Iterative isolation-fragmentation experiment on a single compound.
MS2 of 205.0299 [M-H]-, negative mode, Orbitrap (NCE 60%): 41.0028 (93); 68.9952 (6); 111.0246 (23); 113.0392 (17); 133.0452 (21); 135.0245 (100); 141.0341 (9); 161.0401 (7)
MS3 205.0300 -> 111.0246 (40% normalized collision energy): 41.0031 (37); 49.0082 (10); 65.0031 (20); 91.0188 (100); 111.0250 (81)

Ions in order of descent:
C11H6FO3- -(C5H2O2)-> C6H4FO-
{"formula": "C11H7FO3", "smiles": "O=C(O)c1cc(F)ccc1-c1ccoc1"}
